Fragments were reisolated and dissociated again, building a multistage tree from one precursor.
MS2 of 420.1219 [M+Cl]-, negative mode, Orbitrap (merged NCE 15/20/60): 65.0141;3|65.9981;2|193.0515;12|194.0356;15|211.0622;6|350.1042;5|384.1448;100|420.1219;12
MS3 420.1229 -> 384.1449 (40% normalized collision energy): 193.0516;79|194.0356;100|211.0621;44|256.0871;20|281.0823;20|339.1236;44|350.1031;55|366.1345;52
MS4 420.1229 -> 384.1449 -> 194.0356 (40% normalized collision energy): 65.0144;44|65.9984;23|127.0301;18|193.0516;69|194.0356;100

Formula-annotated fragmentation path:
C22H19ClN5O2- -(ClH)-> C22H18N5O2- -(C11H14N2O)-> C11H4N3O-
formula	C22H19N5O2
smiles	Cc1ccc(C(=O)NC2CC2)cc1-n1ncc(C(=O)c2cccc(C#N)c2)c1N
name	Acumapimod
